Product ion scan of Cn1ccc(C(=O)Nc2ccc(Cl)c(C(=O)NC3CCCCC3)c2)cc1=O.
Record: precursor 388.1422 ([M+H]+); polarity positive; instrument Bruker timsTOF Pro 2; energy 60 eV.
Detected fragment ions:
  Peak m/z          I annotation
   80.0498         20     C5H6N+
  108.0446         38    C6H6NO+
  109.0521         26
  136.0396        100   C7H6NO2+
  198.0796         19
  219.0321         17 C11H8ClN2O+
  225.0651         17 C13H9N2O2+
  289.0375         19 C14H10ClN2O3+
CCS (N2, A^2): 190.7
